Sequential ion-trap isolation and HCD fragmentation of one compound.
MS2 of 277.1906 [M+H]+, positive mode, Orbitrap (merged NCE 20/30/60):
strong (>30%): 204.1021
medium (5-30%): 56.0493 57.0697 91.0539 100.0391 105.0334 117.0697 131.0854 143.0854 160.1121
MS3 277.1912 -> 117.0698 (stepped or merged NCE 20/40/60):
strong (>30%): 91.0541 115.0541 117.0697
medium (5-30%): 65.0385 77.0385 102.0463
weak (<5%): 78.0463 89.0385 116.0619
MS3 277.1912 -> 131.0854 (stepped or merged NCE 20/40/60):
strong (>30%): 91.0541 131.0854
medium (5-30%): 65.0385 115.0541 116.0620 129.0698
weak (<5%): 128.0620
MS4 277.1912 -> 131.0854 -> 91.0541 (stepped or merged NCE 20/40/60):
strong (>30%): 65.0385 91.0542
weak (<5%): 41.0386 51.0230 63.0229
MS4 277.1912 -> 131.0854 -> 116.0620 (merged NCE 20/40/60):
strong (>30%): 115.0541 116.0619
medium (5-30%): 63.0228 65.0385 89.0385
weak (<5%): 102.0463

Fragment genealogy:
C16H25N2O2+ -(C7H16N2O2)-> C9H9+
C16H25N2O2+ -(C6H14N2O2)-> C10H11+ -(C3H4)-> C7H7+
C16H25N2O2+ -(C6H14N2O2)-> C10H11+ -(CH3)-> C9H8+
Give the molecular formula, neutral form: C16H24N2O2
SMILES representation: CC(C)(C)OC(=O)N1CCC(N)(c2ccccc2)CC1
